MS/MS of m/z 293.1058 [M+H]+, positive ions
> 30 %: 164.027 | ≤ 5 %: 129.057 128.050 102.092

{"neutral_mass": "292.0979", "formula": "C15H17ClN2O2", "groups": "amide; benzene ring; indole; aryl chloride", "smiles": "C(=O)(Cc1c[nH]c2cc(Cl)ccc12)NCC1CCOC1", "instrument": "Bruker timsTOF Pro 2", "collision_energy": "40 eV"}
